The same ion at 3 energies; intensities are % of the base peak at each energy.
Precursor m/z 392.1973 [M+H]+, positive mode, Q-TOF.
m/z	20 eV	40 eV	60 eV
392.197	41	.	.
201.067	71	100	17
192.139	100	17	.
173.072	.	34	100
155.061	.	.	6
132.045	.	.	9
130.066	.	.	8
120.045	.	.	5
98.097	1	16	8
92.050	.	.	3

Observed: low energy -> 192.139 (C12H18NO+) base peak; high energy -> 173.072 (C10H9N2O+) base peak.
1. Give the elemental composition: C23H25N3O3
2. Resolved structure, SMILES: O=C(CCc1nc2ccccc2c(=O)[nH]1)N1CCC(COc2ccccc2)CC1
